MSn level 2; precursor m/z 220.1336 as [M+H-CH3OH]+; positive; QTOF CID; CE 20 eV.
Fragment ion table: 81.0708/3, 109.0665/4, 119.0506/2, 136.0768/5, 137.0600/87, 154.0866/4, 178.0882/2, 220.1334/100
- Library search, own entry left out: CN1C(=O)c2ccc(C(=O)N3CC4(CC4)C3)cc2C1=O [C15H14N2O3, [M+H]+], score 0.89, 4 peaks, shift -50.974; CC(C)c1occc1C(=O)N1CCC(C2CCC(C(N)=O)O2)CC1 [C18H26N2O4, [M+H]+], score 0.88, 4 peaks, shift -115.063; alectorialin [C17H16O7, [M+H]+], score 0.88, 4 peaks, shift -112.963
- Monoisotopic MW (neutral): 251.1521
- Deduce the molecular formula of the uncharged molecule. C14H21NO3
- What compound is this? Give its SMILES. COCC(NC(=O)c1occc1C(C)C)C1CC1
